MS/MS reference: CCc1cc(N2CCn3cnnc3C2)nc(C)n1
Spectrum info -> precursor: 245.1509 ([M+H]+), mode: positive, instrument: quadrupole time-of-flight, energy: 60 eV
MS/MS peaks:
- High [>30%]: 80.050, 97.077, 107.062 [C6H7N2+], 122.084 [C7H10N2+], 123.092 [C7H11N2+], 136.100, 164.119 [C9H14N3+]
- Mid [5-30%]: 68.050, 106.066 [C7H8N+], 108.069 [C6H8N2+], 121.077 [C7H9N2+], 137.109, 148.087 [C8H10N3+], 149.095 [C8H11N3+], 149.109 [C9H13N2+], 150.104 [C8H12N3+]
CCS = 162.9
